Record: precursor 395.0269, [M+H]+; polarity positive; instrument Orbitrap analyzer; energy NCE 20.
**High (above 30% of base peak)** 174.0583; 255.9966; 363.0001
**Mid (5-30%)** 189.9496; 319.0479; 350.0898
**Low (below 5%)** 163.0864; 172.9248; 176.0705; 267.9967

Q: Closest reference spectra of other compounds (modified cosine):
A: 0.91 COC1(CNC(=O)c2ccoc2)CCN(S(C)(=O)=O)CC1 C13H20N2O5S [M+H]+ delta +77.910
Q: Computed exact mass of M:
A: 394.0198
Q: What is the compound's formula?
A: C13H19BrN2O5S
Q: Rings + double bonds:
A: 5
Q: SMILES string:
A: COC1(CNC(=O)c2ccc(Br)o2)CCN(S(C)(=O)=O)CC1
